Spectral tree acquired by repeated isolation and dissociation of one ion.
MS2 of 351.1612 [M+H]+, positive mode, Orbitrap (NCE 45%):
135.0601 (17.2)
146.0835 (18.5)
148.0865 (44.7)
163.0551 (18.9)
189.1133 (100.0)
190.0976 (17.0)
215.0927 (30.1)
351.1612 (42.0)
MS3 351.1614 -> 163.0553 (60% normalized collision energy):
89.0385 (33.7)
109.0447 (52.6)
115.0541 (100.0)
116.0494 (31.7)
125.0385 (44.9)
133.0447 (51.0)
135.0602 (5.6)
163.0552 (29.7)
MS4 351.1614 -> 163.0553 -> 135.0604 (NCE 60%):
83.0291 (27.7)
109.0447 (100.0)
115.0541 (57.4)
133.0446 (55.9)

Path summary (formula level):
C20H20FN4O+ -(C10H12N4)-> C10H8FO+ -(CO)-> C9H8F+
FORMULA: C20H19FN4O
SMILES: Cc1cc(C)n(-c2ccc(NC(=O)C3CC3c3ccc(F)cc3)cn2)n1
